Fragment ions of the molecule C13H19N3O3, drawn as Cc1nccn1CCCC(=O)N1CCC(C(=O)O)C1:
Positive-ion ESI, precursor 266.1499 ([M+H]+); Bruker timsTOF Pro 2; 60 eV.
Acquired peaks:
high (over 30%):
70.0655	96.0448	98.0606
mid (5 to 30%):
68.0492	69.0347	82.0287	124.0404	184.0967
Ion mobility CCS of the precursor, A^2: 233.9
